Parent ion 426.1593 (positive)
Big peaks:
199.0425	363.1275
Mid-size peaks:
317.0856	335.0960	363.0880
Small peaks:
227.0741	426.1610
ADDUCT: [M+NH4]+
CANDIDATE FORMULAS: C13H24N6O5S2 (+1.3 ppm), C16H21ClN8OS (+1.8 ppm), C14H20N10OS2 (-2.0 ppm), C21H18ClFN6 (-2.6 ppm), C20H24O7S (+2.9 ppm); 95 CHNOPSFCl formulas within 5 ppm
FORMULA: C20H24O7S
FRAGMENTS: 363.1275 C19H23O5S+; 335.0960 C17H19O5S+; 317.0856 C17H17O4S+; 199.0425 C9H11O3S+
GROUPS: carboxylic acid; benzene ring
NAME: Tesaglitazar
SMILES: CCOC(Cc1ccc(OCCc2ccc(OS(C)(=O)=O)cc2)cc1)C(=O)O
INSTRUMENT: Orbitrap ID-X
COLLISION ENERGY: 15% (normalized)
